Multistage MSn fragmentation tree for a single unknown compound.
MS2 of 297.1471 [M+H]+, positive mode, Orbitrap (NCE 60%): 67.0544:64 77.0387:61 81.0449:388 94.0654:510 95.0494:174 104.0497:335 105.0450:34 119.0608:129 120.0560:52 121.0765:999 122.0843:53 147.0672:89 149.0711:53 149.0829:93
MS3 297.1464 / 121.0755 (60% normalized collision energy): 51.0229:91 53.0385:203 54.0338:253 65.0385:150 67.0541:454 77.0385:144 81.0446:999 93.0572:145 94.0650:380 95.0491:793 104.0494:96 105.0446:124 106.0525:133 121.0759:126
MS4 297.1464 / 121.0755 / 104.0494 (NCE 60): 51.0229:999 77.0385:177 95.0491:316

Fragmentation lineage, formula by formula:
C15H17N6O+, minus C8H8N4O gives C7H9N2+, minus H3N gives C7H6N+
Question: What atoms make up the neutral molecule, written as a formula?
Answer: C15H16N6O
Question: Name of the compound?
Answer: N-{3-methyl-1H-pyrazolo[3,4-b]pyridin-5-yl}-5H,6H,7H,8H-imidazo[1,5-a]pyridine-7-carboxamide
Question: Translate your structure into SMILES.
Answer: Cc1[nH]nc2ncc(NC(=O)C3CCn4cncc4C3)cc12
